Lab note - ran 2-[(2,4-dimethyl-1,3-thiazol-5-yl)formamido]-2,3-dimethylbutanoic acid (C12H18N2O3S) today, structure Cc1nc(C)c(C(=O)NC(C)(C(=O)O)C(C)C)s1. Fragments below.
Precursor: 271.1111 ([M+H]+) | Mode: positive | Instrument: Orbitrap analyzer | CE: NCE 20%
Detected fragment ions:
strong (>30%): 225.1054 271.1108
weak (<5%): 140.0161 157.0427
